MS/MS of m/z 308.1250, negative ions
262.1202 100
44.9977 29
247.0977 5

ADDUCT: [M+HCOO]-
FORMULA: C13H17N3O3
RDBE: 7
SMILES: COc1ncc(NC(=O)C2CC2(C)C)cc1C(N)=O
NAME: 5-[(1S)-2,2-dimethylcyclopropaneamido]-2-methoxypyridine-3-carboxamide
INSTRUMENT: Orbitrap ID-X
COLLISION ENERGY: NCE 20%
